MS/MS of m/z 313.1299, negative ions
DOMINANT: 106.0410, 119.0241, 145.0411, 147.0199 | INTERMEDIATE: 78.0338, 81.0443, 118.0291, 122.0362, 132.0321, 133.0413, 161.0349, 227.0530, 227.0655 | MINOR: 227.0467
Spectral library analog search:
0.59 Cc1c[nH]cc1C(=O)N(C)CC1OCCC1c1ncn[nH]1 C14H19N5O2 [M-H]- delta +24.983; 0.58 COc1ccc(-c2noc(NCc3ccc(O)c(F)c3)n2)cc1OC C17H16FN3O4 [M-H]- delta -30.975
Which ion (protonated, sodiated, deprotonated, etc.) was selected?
[M-H]-
Formula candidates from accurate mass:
C14H20F2N4S (-1.6 ppm), C16H18N4O3 (-2.3 ppm), C13H24F2O4S (+2.7 ppm), C9H18N10OS (-4.5 ppm), C17H16F2N4 (+9.1 ppm); 41 CHNOPSFCl formulas within 10 ppm
Formula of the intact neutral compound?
C16H18N4O3
Assign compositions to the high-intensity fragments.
161.0349 C8H5N2O2-, 145.0411 C8H5N2O-, 81.0443 C4H5N2-
Tentative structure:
o1nc(-c2ccc(OCCC)c(OC)c2)nc1-c1cc(C)[nH]n1
Instrument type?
Bruker timsTOF Pro 2
Which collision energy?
60 eV
Collision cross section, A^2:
199.5
